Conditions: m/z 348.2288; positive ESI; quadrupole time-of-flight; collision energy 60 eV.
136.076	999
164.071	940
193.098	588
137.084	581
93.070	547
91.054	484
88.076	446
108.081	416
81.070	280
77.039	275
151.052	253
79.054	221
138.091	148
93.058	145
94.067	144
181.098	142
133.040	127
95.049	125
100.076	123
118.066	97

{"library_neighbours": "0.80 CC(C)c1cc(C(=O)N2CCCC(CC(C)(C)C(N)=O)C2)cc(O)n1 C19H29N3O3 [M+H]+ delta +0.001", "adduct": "[M+H]+", "candidate_formulas": "C19H29N3O3 (+1.8 ppm), C9H27F2N9O3 (+3.0 ppm), C14H27F2N7O (-8.6 ppm), C16H30F5NO (-9.3 ppm); 20 CHNOPSFCl formulas within 10 ppm", "formula": "C19H29N3O3", "precursor_ion": "C19H30N3O3+", "rdbe": "7", "name": "4-[4-methyl-4-(morpholin-4-yl)piperidine-1-carbonyl]-6-(propan-2-yl)pyridin-2-ol", "smiles": "CC(C)c1cc(C(=O)N2CCC(C)(N3CCOCC3)CC2)cc(O)n1"}
